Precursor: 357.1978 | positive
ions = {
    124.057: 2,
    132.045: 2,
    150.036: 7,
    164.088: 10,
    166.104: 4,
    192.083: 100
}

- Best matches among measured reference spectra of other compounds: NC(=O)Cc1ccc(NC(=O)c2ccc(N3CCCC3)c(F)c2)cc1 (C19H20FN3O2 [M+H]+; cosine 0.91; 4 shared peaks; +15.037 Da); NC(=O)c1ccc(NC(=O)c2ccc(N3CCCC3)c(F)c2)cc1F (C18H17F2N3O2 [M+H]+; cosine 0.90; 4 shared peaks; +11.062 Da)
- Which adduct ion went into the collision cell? [M+H]+
- Possible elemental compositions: C13H27ClF2N6O (+0.6 ppm), C21H25FN2O2 (+1.5 ppm), C16H25F5N2O (+5.1 ppm), C19H33O2PS (-9.4 ppm); 51 CHNOPSFCl formulas within 10 ppm
- Suggest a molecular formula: C21H25FN2O2
- Assign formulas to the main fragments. 192.083 C11H11FNO+, 166.104 C10H13FN+, 164.088 C10H11FN+, 150.036 C8H5FNO+
- Compound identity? 3-fluoro-N-[4-(4-hydroxybutyl)phenyl]-4-(pyrrolidin-1-yl)benzamide
- Inferred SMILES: O=C(Nc1ccc(CCCCO)cc1)c1ccc(N2CCCC2)c(F)c1
- Instrument: Bruker timsTOF Pro 2
- CE: 40 eV
- CCS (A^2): 194.4
